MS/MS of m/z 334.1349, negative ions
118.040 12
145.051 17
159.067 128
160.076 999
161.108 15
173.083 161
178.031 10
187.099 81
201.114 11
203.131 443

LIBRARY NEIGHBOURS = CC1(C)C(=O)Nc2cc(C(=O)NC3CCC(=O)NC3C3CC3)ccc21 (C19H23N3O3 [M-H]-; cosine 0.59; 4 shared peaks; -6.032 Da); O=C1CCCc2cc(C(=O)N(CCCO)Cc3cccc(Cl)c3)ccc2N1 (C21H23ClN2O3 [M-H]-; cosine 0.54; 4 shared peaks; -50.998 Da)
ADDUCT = [M-H]-
NEUTRAL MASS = 335.1416
FORMULA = C15H21N5O2S
FRAGMENTS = 203.131 C11H15N4-; 187.099 C10H11N4-; 173.083 C9H9N4-; 159.067 C8H7N4-
RDBE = 8
SMILES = CCCCc1c(C)nc2nc(SCC3CNC(=O)O3)nn2c1C
INSTRUMENT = Bruker timsTOF Pro 2
COLLISION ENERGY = 60 eV
CCS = 184.4
